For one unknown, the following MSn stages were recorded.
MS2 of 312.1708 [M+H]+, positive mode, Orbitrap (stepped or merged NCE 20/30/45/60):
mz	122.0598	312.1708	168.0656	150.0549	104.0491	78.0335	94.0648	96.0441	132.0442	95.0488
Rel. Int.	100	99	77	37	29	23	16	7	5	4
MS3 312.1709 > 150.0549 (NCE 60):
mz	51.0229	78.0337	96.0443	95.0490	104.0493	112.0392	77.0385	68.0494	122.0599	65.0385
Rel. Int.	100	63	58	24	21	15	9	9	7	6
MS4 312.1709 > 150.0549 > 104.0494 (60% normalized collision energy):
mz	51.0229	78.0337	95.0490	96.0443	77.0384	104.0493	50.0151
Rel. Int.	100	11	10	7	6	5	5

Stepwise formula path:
C18H22N3O2+ -(C10H14N2)-> C8H8NO2+ -(CH2O2)-> C7H6N+
- What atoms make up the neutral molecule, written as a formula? C18H21N3O2
- Tentative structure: CCOc1cccnc1C(=O)N1CCC(Cc2ccncc2)C1
